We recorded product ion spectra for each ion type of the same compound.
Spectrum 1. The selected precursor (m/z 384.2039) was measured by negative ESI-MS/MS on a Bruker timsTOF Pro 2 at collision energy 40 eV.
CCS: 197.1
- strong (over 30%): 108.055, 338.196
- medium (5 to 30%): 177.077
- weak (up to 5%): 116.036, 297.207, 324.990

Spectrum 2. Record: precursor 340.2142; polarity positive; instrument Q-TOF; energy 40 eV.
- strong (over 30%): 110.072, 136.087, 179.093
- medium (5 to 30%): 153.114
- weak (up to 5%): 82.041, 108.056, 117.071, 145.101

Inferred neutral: 339.2057 from 384.2039 as [M+HCOO]-, 339.2069 from 340.2142 as [M+H]+
1. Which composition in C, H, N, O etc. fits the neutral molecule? C19H25N5O
2. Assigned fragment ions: from the [M+HCOO]- precursor, 338.196 C19H24N5O-, 177.077 C8H9N4O-, 108.055 C5H6N3-
3. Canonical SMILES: Cc1ccccc1C1(CNC(=O)NC(C)c2nnc3n2CCC3)CC1
